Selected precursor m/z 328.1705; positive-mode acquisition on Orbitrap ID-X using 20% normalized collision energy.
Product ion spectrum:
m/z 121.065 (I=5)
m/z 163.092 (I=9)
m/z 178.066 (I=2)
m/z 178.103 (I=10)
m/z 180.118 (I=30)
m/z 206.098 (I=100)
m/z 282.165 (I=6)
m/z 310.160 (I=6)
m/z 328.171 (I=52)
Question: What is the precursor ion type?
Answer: [M+H]+
Question: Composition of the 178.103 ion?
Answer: C11H13FN+
Question: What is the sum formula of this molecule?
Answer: C20H22FNO2
Question: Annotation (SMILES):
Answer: O=C(C(O)Cc1ccccc1)N1CCC(c2ccc(F)cc2)CC1
